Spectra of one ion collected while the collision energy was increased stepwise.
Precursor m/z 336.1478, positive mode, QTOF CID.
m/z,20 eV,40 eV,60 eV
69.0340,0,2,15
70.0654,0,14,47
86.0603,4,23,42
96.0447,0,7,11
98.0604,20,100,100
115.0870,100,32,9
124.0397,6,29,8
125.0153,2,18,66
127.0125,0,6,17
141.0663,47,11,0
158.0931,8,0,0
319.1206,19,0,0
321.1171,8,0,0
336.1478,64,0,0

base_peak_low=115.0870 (C5H11N2O+); base_peak_high=98.0604 (C5H8NO+)
ADDUCT	[M+H]+
FRAGMENTS	319.1206 C17H20ClN2O2+, 141.0663 C6H9N2O2+, 125.0153 C7H6Cl+, 124.0397 C6H6NO2+, 115.0870 C5H11N2O+, 98.0604 C5H8NO+, 96.0447 C5H6NO+, 86.0603 C4H8NO+
FORMULA	C17H22ClN3O2
SMILES	NC(=O)C1CCN(C(=O)NCC2(c3ccc(Cl)cc3)CCC2)C1
NAME	N1-{[1-(4-chlorophenyl)cyclobutyl]methyl}pyrrolidine-1,3-dicarboxamide
